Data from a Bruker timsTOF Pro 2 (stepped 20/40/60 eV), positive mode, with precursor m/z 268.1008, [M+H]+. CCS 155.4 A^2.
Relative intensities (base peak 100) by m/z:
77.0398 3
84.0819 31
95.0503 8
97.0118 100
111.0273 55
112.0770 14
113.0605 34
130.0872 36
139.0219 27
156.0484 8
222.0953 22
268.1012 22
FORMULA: C13H17NO3S
NAME: 2-cyclopropyl-2-[3-(thiophen-3-yl)propanamido]propanoic acid
SMILES: s1ccc(CCC(=O)NC(C)(C(=O)O)C2CC2)c1
